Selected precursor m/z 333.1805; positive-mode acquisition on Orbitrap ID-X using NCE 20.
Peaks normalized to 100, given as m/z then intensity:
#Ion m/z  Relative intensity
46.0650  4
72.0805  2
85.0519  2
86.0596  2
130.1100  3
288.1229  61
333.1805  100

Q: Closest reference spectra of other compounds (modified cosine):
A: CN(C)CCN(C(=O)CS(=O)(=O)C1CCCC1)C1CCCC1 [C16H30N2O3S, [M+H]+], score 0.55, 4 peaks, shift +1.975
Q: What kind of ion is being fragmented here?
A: [M+H]+
Q: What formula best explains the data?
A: C18H24N2O4
Q: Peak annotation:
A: 288.1229 C16H18NO4+, 46.0650 C2H8N+
Q: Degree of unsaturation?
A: 8
Q: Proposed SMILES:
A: Cc1c(C)c2ccc(OCC(=O)NCCN(C)C)c(C)c2oc1=O
